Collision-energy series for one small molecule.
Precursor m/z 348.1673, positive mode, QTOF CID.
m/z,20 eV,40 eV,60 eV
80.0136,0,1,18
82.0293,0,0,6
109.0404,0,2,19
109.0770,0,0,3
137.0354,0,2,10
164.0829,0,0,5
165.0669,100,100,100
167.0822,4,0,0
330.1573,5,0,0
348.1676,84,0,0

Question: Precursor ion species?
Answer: [M+H]+
Question: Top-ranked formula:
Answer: C16H21N5O4
Question: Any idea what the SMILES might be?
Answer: Cc1c(C(=O)NC2COCC2Oc2cnn(C)c2)nn2c1OCCC2
